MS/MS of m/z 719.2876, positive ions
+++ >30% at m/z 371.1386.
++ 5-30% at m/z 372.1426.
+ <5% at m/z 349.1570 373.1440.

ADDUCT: [2M+Na]+
FORMULA: C18H21FN2O4
INSTRUMENT: Bruker timsTOF Pro 2
COLLISION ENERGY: 40 eV
CCS: 255.1
